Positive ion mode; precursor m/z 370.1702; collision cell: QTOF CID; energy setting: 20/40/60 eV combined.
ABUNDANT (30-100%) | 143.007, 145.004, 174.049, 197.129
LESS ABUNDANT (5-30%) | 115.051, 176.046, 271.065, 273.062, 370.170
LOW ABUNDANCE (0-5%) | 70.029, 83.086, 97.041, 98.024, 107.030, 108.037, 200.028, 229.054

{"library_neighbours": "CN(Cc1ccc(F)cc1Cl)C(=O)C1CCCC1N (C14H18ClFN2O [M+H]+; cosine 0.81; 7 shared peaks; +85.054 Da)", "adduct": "[M+H]+", "neutral_mass": "369.1619", "candidate_formulas": "C18H25ClFN3O2 (+2.7 ppm), C8H23ClF3N9O2 (+3.8 ppm), C11H21F6N5O2 (+8.1 ppm), C23H25ClFN (-8.2 ppm), C14H21ClFN9 (+10.0 ppm); 63 CHNOPSFCl formulas within 10 ppm", "formula": "C18H25ClFN3O2", "fragments": "197.129 C10H17N2O2+; 174.049 C8H10ClFN+; 143.007 C7H5ClF+", "smiles": "CN(Cc1c(F)cccc1Cl)C(=O)NCCC(=O)NC1CCCCC1"}
